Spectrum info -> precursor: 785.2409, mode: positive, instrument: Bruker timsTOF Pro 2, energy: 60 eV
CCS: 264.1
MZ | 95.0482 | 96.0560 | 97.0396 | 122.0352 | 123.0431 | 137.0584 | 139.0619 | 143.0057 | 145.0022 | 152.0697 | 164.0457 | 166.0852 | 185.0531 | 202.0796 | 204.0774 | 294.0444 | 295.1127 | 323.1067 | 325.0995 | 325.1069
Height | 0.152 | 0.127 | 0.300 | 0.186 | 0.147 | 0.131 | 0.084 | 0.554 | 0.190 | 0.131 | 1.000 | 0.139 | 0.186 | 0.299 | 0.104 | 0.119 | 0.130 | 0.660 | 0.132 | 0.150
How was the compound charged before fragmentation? [2M+H]+
Monoisotopic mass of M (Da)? 392.1164
Neutral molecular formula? C17H18ClFN6O2
What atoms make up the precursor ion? C34H37Cl2F2N12O4+
How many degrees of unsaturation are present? 11
Annotated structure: Cc1nc(Cn2cc(C(=O)NCC(C)(C)c3cccc(Cl)c3F)nn2)no1
